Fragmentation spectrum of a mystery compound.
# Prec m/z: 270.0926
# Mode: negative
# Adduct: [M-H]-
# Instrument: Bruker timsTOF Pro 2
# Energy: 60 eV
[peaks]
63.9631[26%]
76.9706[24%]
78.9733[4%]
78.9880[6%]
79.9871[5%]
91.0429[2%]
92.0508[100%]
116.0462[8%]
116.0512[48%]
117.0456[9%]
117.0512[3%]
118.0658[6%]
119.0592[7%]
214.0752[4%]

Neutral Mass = 271.0991
Precursor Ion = C11H16N3O3S-
Formula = C11H17N3O3S
Rdbe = 5
Smiles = CNC(=O)NC(C)c1ccccc1NS(C)(=O)=O
